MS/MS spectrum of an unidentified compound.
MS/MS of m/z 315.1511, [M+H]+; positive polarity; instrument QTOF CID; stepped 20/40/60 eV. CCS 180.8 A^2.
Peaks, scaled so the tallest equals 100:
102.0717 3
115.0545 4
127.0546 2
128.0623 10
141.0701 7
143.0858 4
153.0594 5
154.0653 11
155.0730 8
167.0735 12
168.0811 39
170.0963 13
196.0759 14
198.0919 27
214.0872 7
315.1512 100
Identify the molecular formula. C18H19FN2O2
Deduced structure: Cc1ccc(-c2cncc(C(=O)N3CC(F)CC3CO)c2)cc1
